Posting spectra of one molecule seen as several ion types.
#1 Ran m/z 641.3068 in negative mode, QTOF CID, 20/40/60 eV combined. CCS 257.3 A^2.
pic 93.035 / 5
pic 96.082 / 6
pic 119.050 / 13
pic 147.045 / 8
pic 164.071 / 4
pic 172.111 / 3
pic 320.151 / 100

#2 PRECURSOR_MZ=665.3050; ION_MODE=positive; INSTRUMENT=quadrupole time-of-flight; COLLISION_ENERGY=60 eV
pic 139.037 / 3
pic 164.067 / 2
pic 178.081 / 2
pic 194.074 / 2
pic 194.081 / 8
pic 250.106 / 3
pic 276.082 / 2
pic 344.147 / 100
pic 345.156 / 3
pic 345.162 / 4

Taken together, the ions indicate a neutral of 321.1570 from 641.3068 as [2M-H]-, 321.1579 from 665.3050 as [2M+Na]+.
FORMULA	C17H23NO5
FRAGMENTS	from the [2M-H]- precursor, 320.151 C17H22NO5-; 147.045 C9H7O2-; 119.050 C8H7O-; 96.082 C6H10N-; 93.035 C6H5O-
SMILES	COCC1(C(=O)O)CCN(C(=O)C(C)Oc2ccccc2)CC1
NAME	4-(methoxymethyl)-1-(2-phenoxypropanoyl)piperidine-4-carboxylic acid
